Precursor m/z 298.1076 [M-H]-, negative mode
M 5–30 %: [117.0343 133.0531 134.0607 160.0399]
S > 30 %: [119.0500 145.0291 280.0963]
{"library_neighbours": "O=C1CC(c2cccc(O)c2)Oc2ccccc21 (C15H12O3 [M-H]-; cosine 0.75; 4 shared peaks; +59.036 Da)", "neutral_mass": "299.1158", "formula": "C17H17NO4", "fragments": "280.0963 C17H14NO3-, 160.0399 C9H6NO2-, 145.0291 C9H5O2-, 119.0500 C8H7O-, 117.0343 C8H5O-", "neutral_losses": "H2O (water) to 280.0963", "class": "Hydroxycinnamic acids and derivatives", "name": "N-trans-p-Coumaroyloctopamine", "smiles": "c1(C(O)CNC(=O)C=Cc2ccc(O)cc2)ccc(O)cc1", "reported_from": "Solanum melongena", "instrument": "Orbitrap ID-X", "collision_energy": "merged NCE 20/30/60"}
